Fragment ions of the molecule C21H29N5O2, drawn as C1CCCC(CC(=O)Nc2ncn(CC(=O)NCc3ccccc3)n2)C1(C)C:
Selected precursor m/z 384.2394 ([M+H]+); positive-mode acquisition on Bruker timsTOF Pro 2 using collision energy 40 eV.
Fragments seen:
m/z 91.055 [100%] 109.102 [3%] 111.118 [3%] 125.046 [3%] 154.073 [3%] 232.120 [72%] 256.120 [9%] 366.230 [4%] 384.240 [9%]
Collision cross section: 212.3
